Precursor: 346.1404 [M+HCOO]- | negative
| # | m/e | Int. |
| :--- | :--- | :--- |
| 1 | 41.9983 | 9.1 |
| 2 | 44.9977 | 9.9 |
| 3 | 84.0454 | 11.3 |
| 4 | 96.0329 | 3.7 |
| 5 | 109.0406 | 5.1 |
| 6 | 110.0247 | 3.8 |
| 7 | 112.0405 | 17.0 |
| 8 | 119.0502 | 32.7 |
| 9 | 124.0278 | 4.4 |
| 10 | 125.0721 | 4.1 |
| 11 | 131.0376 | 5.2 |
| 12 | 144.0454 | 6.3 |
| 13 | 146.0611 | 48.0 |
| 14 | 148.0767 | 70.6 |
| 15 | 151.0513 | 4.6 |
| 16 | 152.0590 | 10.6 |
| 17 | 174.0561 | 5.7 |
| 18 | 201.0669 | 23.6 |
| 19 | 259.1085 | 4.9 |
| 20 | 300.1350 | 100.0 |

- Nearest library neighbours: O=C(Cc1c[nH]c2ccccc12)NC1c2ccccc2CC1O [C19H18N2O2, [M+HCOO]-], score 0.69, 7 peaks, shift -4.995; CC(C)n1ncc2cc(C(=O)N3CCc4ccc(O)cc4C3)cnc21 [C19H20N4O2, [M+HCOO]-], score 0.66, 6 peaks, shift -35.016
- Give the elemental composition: C16H19N3O3
- SMILES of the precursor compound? c12cc(O)ccc1CCN(C(=O)Nc1c(C)noc1CC)C2
- MS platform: Orbitrap ID-X, MSn scans merged into one pseudo-MS2
- Collision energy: stepped or merged NCE 15/20/40/60
